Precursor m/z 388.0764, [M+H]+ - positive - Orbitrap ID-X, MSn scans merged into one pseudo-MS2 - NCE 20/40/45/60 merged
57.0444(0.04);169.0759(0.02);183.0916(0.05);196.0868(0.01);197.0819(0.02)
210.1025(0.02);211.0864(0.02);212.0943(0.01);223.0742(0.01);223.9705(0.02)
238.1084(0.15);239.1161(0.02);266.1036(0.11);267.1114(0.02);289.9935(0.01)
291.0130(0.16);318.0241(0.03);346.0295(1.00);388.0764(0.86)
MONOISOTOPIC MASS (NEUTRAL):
387.0695
Formula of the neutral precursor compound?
C17H18BrN5O
Give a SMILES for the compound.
Cc1nc(-c2cn3c(n2)-c2ccc(Br)cc2OCC3)n(C(C)C)n1
